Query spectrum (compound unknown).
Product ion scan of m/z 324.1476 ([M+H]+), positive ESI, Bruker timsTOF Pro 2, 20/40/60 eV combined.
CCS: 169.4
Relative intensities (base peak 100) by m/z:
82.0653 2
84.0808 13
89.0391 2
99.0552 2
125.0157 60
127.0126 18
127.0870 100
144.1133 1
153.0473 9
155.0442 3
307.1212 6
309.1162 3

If [M+H]+ is correct, the neutral compound is 324.1476 - 1.0073 = 323.1403 Da.
Mass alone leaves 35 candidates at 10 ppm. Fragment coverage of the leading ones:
C16H22ClN3O2 +0.8 ppm, 99%
C15H22N3O3P +1.4 ppm, 99%
C14H18FN5O3 +3.0 ppm, 99%
Explained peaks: C16H22ClN3O2 ties C15H22N3O3P. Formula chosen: C16H22ClN3O2 (+0.8 ppm, RDBE 7).
The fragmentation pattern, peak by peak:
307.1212 C16H20ClN2O2+, loss of ammonia (H3N)
153.0473 C9H10Cl+, loss of C7H13N3O2
127.0870 C6H11N2O+, loss of C10H12ClNO
125.0157 C7H6Cl+, loss of C9H17N3O2; chlorobenzyl
84.0808 C5H10N+, loss of C11H13ClN2O2; tetrahydropyridinium (piperidine type)
Annotated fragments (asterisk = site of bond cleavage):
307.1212 *C(=O)N1CCC(NC(=O)C(C)Cc2ccccc2Cl)CC1
153.0473 *C(C)Cc1ccccc1Cl
127.0870 *C1CCN(C(N)=O)CC1
125.0157 *Cc1ccccc1Cl
The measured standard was 4-[3-(2-chlorophenyl)-2-methylpropanamido]piperidine-1-carboxamide (C16H22ClN3O2), SMILES CC(Cc1ccccc1Cl)C(=O)NC1CCN(C(N)=O)CC1.
